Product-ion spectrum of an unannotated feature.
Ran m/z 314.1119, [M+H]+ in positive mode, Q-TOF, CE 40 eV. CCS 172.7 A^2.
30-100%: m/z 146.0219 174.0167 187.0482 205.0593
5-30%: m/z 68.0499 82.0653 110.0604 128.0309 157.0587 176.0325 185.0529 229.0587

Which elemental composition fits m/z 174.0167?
C7H3F3NO+
Neutral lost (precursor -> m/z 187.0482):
C6H9NO2
Which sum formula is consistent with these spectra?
C14H14F3N3O2
Total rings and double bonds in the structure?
8
Structure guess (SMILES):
Cc1noc(C)c1CN(C)C(=O)c1ccc(C(F)(F)F)nc1
